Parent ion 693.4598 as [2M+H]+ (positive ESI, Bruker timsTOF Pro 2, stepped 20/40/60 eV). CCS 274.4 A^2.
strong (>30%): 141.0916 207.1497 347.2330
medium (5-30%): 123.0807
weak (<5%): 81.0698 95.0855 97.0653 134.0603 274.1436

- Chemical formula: C20H30N2O3
- Give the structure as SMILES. CCC(C)NC(=O)c1ccc(NC(=O)CCC2CCCCO2)c(C)c1
- Structure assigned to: N-(butan-2-yl)-3-methyl-4-[3-(oxan-2-yl)propanamido]benzamide
